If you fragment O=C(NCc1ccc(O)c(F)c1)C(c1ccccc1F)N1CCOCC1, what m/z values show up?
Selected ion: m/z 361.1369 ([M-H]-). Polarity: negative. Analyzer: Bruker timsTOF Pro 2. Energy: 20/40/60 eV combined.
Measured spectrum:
116.0506 63 C8H6N-
131.0376 25 C8H5NO-
136.0560 24 C8H7FN-
159.0560 3 C9H7N2O-
194.0985 42 C11H13FNO-
217.0981 86 C12H13N2O2-
237.1048 100 C12H14FN2O2-
361.1394 5 C19H19F2N2O3-
